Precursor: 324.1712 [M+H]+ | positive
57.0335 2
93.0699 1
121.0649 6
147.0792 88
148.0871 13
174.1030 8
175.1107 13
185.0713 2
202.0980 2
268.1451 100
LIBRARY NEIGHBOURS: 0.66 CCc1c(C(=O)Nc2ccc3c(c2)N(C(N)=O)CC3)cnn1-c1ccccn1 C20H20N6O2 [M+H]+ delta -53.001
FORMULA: C19H21N3O2
FRAGMENTS: 268.1451 C16H18N3O+; 174.1030 C10H12N3+; 148.0871 C8H10N3+; 147.0792 C8H9N3+; 121.0649 C8H9O+
NAME: N-[1-methyl-3-(2-phenoxyethyl)-1,3-dihydro-2H-benzimidazol-2-ylidene]propanamide
SMILES: CCC(=O)N=c1n(C)c2ccccc2n1CCOc1ccccc1
INSTRUMENT: Orbitrap ID-X
COLLISION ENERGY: NCE 45
